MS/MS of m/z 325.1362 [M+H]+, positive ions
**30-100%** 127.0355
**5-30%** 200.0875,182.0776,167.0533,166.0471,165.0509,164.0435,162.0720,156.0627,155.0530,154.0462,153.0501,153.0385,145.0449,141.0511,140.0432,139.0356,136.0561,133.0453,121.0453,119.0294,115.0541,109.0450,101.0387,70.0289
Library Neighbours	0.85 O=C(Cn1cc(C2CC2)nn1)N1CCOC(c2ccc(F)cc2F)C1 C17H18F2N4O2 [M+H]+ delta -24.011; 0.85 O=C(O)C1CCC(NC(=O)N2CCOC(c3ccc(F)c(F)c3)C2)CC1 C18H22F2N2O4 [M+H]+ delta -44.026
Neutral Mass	324.1285
Formula	C16H18F2N2O3
Precursor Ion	C16H19F2N2O3+
Fragments	141.0511 C8H7F2+; 127.0355 C7H5F2+; 101.0387 C8H5+
Groups	amide, benzene ring, morpholine, aryl fluoride
Smiles	CC(=O)N1CC(C(=O)N2CCOC(c3ccc(F)c(F)c3)C2)C1
Instrument	Bruker timsTOF Pro 2
Collision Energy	60 eV
Ccs	170.7
